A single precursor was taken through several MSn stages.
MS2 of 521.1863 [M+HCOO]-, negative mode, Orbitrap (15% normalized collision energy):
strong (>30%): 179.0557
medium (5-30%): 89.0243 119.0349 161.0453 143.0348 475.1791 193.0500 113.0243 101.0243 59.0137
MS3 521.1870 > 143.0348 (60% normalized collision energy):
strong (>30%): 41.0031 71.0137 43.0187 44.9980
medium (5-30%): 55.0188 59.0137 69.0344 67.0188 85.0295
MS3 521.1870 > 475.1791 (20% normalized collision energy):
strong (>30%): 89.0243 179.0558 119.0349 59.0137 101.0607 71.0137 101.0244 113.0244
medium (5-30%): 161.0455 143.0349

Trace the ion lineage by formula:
C22H33O14- -(C16H26O10)-> C6H7O4-
C22H33O14- -(CH2O2)-> C21H31O12-
- What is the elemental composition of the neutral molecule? C21H32O12
- What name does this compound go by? Kanokoside A
- Write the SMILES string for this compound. CC(C)CC(=O)OC1OC=C(COC2OC(CO)C(O)C(O)C2O)C2C3OC3C(O)(CO)C12
